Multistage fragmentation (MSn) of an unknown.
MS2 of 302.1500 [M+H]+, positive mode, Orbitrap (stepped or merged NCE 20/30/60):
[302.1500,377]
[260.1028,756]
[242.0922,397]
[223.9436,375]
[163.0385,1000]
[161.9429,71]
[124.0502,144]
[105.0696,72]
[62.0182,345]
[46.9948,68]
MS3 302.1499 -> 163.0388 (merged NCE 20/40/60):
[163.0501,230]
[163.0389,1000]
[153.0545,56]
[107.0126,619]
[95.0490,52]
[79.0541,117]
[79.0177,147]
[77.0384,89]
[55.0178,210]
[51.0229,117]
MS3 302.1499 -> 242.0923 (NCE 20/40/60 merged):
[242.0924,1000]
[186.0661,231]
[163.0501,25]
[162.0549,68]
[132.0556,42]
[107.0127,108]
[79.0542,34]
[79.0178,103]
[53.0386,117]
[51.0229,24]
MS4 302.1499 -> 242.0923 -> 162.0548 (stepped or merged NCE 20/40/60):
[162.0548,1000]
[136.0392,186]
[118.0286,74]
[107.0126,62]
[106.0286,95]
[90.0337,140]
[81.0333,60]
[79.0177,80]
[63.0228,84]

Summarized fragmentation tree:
C16H20N3O3+ -(C7H13N3)-> C9H7O3+
C16H20N3O3+ -(C3H8O)-> C13H12N3O2+ -(C4H4N2)-> C9H8NO2+
- Empirical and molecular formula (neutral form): C16H19N3O3
- Best-matching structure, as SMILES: Cc1cc(NC(=O)c2ccc3c(c2)OCCO3)n(C(C)C)n1
